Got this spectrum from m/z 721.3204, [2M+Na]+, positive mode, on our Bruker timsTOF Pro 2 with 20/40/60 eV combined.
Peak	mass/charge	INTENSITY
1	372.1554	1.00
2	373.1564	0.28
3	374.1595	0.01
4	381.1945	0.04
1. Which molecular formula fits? C18H19N7O
2. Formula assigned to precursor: C36H38N14NaO2+
3. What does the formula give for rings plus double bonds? 13
